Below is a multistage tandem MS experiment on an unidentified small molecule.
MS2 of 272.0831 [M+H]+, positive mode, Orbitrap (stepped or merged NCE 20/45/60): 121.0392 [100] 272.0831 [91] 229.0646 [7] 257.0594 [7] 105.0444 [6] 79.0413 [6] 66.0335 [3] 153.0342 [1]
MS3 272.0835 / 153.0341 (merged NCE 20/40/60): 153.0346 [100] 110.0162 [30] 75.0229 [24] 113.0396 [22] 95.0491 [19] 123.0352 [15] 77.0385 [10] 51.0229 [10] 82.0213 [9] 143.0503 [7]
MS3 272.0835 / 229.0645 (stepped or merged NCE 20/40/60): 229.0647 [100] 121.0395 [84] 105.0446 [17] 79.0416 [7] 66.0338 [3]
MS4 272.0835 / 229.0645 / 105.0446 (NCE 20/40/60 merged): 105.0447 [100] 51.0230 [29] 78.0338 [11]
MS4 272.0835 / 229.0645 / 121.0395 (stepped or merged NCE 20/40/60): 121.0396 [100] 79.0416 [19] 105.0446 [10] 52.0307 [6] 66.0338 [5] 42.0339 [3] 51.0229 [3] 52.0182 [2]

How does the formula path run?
C14H11FN3O2+, minus C2H3O gives C12H8FN3O+
Neutral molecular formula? C14H10FN3O2. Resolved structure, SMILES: COc1cccc(-c2nc(-c3ccncc3)no2)c1F.
